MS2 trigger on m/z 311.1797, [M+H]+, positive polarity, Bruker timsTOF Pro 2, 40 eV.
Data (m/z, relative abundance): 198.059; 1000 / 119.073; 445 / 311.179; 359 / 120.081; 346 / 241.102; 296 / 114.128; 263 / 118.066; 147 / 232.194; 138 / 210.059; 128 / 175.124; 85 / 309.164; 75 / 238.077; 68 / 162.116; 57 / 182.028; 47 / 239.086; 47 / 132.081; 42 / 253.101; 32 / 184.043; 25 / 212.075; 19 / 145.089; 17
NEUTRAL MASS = 310.1715
PRECURSOR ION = C16H27N2O2S+
FORMULA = C16H26N2O2S
GROUPS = tertiary amine; aniline nitrogen; benzene ring; piperazine
SMILES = CC(C)CCN1CCN(c2ccc(S(C)(=O)=O)cc2)CC1
NAME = 1-(4-methanesulfonylphenyl)-4-(3-methylbutyl)piperazine
